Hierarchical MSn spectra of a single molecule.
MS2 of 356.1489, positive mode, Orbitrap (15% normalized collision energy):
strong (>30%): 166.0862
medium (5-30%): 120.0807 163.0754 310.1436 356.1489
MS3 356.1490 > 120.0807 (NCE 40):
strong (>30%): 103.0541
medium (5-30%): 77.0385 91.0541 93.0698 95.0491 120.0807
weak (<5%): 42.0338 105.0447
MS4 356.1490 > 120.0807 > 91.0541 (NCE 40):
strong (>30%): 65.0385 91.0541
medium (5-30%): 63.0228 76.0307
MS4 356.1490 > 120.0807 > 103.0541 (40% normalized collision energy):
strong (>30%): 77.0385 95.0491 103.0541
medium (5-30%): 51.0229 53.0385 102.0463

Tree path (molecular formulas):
C20H22NO5+ -(C12H12O5)-> C8H10N+ -(CH3N)-> C7H7+
C20H22NO5+ -(C12H12O5)-> C8H10N+ -(H3N)-> C8H7+
Q: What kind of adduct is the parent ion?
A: [M+H]+
Q: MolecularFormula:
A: C20H21NO5
Q: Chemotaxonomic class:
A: Organic acids and derivatives > Carboxylic acids and derivatives
Q: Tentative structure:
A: O=C(Cc1ccc2c(c1)OCCCO2)NC(Cc1ccccc1)C(=O)O
